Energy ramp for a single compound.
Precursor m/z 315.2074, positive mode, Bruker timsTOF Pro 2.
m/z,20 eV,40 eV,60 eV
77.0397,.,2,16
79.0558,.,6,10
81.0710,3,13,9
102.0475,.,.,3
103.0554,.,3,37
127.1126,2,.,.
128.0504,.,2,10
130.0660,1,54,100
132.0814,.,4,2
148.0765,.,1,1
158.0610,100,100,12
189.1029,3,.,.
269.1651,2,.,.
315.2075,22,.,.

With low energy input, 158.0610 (C10H8NO+) is the prominent product ion; with high energy input, 130.0660 (C9H8N+) is.
Adduct: [M+H]+
Molecular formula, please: C19H26N2O2
Which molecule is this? N-(3-ethoxy-2,2-dimethylcyclobutyl)-N,1-dimethyl-1H-indole-4-carboxamide
Putative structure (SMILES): CCOC1CC(N(C)C(=O)c2cccc3c2ccn3C)C1(C)C
